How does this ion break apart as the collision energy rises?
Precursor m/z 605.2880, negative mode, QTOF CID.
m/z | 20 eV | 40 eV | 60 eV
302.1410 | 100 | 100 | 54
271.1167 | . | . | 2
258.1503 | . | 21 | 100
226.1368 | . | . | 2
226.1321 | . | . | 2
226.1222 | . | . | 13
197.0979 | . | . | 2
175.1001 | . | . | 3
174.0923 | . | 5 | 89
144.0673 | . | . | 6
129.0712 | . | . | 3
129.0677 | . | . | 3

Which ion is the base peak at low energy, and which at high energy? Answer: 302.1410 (C17H20NO4-) and 258.1503 (C16H20NO2-), respectively.
1. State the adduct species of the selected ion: [2M-H]-
2. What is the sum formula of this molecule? C17H21NO4
3. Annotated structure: COC1(C(=O)O)CCN(C(=O)C2CCc3ccccc3C2)C1
